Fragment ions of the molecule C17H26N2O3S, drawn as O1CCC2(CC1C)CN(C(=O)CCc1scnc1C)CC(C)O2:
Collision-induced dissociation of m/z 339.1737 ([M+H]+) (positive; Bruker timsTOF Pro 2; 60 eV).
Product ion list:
0-5%: 77.040,79.055,91.055,92.050,96.081,111.081
5-30%: 85.012,110.061,124.113,126.038,154.033
30-100%: 112.022
CCS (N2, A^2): 186.4
